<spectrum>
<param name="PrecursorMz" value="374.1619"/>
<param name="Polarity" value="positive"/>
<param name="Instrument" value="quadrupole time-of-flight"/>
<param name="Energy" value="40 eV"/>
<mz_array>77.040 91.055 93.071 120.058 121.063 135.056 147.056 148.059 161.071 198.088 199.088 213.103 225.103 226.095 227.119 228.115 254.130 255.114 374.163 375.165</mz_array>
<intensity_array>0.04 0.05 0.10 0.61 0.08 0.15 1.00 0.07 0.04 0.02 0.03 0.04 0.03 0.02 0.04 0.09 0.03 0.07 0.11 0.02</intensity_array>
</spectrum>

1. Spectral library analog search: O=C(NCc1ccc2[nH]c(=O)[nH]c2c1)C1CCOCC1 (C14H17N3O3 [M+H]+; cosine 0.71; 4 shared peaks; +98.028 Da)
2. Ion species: [M+H]+
3. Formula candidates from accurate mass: C21H19N5O2 (+2.0 ppm), C17H25ClFN3O3 (-6.0 ppm), C13H26ClF2N5OS (+8.5 ppm); 73 CHNOPSFCl formulas within 10 ppm
4. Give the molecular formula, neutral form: C21H19N5O2
5. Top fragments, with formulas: 228.115 C13H14N3O+; 147.056 C8H7N2O+; 135.056 C7H7N2O+; 93.071 C7H9+; 91.055 C7H7+
6. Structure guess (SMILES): c1cncc(-c2noc(C3CC34CCN(c3nc5ccccc5o3)CC4)n2)c1
